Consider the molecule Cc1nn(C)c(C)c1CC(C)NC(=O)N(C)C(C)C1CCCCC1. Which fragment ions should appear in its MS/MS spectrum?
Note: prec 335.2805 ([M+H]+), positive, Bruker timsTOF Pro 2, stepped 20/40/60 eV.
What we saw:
High (over 30%)	69.0699	111.1172	151.1235	335.2811
Mid (5 to 30%)	123.0921	142.1594	168.1489	194.1291
